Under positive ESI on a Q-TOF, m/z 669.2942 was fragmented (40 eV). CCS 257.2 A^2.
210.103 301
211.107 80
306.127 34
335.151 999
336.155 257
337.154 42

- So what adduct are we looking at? [2M+H]+
- From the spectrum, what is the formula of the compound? C19H18N4O2
- Give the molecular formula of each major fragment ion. 335.151 C19H19N4O2+; 210.103 C13H12N3+
- Report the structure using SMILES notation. O=C1CCC(C(=O)Nc2ccc(-n3ncc4ccccc43)cc2)CN1
